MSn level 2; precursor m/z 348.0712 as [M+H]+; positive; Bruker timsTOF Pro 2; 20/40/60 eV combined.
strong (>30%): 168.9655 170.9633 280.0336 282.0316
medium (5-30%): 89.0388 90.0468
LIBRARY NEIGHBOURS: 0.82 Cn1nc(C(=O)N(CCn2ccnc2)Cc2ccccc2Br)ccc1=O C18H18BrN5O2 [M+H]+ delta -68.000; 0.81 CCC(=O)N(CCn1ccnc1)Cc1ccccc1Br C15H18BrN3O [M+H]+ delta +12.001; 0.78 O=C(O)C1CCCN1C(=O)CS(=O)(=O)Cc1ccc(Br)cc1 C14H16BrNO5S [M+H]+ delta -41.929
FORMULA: C16H18BrN3O
SMILES: c1cncn1CCN(Cc1ccccc1Br)C(=O)C1CC1
